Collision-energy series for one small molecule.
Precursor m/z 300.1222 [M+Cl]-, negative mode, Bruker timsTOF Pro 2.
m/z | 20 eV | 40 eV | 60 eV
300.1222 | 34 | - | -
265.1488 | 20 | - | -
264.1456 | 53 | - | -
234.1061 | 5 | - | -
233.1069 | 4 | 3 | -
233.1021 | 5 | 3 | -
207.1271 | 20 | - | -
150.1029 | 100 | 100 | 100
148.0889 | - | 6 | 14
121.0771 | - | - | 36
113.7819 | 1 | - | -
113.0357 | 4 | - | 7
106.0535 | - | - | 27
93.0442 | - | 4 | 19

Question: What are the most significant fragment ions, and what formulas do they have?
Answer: 264.1456 C12H18N5O2-, 150.1029 C8H12N3-, 121.0771 C7H9N2-, 106.0535 C6H6N2-, 93.0442 C5H5N2-
Question: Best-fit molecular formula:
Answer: C12H19N5O2
Question: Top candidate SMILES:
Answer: C1CC(c2cnc[nH]2)CCN1C(=O)CNC(=O)NC
